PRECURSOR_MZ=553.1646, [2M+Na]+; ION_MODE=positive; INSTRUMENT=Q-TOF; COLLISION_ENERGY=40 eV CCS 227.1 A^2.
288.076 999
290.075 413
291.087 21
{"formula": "C14H16ClNO2"}
